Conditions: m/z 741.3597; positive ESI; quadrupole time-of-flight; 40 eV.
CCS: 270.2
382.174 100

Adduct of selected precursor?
[2M+Na]+
Which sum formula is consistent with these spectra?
C19H25N3O4
Give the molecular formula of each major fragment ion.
382.174 C19H25N3NaO4+
